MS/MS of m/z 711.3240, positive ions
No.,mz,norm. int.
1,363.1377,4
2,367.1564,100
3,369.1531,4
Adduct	[2M+Na]+
Formula	C18H24N4OS
Fragments	367.1564 C18H24N4NaOS+
Rdbe	9
Instrument	Bruker timsTOF Pro 2
Collision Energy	40 eV
Ccs	255.7
